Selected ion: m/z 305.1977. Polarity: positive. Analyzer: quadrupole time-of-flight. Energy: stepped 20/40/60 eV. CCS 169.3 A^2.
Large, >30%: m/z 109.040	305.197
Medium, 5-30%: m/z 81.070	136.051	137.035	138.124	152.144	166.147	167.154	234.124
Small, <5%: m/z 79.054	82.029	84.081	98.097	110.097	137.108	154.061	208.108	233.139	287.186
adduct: [M+H]+
neutral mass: 304.1899
fragments: 234.124 C12H16N3O2+, 137.035 C6H5N2O2+, 109.040 C5H5N2O+
formula: C16H24N4O2
rdbe: 7
smiles: CCC1CN2CCCCC2CN1C(=O)c1ncc(OC)cn1
